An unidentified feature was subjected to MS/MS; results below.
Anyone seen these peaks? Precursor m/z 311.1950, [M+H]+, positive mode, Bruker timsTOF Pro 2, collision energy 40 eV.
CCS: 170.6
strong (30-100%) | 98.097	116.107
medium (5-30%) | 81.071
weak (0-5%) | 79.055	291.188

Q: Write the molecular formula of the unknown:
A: C14H25F3N2O2
Q: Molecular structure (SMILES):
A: CC(C)(C)CC(NC(=O)N1CCC(CO)CC1)C(F)(F)F
